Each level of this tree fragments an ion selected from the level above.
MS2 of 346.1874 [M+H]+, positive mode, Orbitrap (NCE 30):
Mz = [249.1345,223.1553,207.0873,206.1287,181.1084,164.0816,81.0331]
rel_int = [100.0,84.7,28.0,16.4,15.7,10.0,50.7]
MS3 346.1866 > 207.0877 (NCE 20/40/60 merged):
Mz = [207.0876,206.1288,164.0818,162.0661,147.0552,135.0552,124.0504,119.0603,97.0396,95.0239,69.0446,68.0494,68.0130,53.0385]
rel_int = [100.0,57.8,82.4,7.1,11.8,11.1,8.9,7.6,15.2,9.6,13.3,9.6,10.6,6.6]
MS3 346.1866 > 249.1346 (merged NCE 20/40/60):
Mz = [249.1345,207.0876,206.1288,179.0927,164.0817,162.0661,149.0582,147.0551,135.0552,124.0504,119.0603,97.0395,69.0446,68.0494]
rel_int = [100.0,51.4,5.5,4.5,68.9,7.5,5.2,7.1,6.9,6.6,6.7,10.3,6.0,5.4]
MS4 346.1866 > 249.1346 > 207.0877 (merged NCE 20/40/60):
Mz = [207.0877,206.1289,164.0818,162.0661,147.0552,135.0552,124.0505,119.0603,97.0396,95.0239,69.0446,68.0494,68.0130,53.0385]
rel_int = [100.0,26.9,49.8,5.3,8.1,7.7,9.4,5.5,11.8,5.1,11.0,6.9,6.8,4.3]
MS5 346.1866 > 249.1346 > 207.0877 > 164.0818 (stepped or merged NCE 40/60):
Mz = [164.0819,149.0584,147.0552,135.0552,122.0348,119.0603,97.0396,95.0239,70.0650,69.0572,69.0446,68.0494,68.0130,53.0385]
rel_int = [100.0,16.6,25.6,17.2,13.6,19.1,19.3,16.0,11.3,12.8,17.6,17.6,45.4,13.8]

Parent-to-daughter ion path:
C17H24N5O3+ -(C8H13NO)-> C9H11N4O2+
C17H24N5O3+ -(C5H7NO)-> C12H17N4O2+ -(C3H6)-> C9H11N4O2+ -(CHNO)-> C8H10N3O+
Q: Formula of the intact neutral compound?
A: C17H23N5O3
Q: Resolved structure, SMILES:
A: CCCOc1nccnc1N1CCC(NC(=O)NCc2ccco2)C1
Q: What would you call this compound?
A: 1-[(FURAN-2-YL)METHYL]-3-[1-(3-PROPOXYPYRAZIN-2-YL)PYRROLIDIN-3-YL]UREA
